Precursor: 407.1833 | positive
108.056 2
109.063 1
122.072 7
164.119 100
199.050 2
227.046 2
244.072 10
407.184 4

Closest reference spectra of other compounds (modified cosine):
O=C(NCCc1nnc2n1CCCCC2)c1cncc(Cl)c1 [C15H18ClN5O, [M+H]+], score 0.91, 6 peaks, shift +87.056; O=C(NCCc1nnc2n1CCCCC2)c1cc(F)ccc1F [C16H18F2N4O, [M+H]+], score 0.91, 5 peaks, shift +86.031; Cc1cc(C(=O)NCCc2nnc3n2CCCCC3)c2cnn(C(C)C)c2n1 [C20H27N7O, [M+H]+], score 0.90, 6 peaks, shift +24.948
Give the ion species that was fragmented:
[M+H]+
Possible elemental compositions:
C21H22N6O3 (+1.7 ppm), C17H27FN2O8 (+2.2 ppm), C18H29ClF2N4S (-2.3 ppm), C11H28F2N8O2S2 (+3.8 ppm), C18H34ClF3S2 (+4.4 ppm); 136 CHNOPSFCl formulas within 10 ppm
Which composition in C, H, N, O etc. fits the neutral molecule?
C21H22N6O3
Which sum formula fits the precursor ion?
C21H23N6O3+
Which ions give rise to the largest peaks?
244.072 C12H10N3O3+, 164.119 C9H14N3+, 122.072 C6H8N3+
Which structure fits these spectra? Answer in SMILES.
Cc1noc2nc(-c3ccco3)cc(C(=O)NCCc3nnc4n3CCCCC4)c12
Which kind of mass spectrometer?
Bruker timsTOF Pro 2
Which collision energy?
40 eV
CCS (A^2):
205.5
